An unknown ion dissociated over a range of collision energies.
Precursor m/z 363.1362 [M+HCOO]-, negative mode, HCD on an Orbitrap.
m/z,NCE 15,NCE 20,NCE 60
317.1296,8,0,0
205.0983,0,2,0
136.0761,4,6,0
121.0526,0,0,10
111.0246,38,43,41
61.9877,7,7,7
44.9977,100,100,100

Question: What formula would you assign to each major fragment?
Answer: 121.0526 C7H7NO-, 111.0246 C6H4FO-
Question: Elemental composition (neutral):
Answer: C17H19FN2O3
Question: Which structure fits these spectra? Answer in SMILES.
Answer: COc1ccc(C)cc1NC(=O)NCCOc1ccc(F)cc1
